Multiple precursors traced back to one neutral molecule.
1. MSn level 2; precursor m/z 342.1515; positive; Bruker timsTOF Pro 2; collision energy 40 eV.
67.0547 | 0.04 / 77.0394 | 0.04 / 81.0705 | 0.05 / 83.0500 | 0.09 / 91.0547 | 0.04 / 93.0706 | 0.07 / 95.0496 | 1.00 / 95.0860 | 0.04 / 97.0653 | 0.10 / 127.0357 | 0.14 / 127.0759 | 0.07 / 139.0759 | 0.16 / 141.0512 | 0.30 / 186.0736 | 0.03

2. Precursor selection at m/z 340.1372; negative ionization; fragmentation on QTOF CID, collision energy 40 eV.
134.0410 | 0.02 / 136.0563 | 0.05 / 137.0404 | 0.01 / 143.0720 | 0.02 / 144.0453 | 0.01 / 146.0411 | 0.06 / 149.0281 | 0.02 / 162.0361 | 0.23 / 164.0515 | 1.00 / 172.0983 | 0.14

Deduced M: 341.1442 from 342.1515 as [M+H]+, 341.1445 from 340.1372 as [M-H]-.
Formula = C17H21F2NO4
Fragments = from the [M-H]- precursor, 172.0983 C8H14NO3-; 164.0515 C9H7FNO-; 162.0361 C9H5FNO-; 146.0411 C9H5FN-; 136.0563 C8H7FN-
Smiles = O=C(CCc1ccc(F)cc1F)NCC(C(=O)O)C1CCOCC1
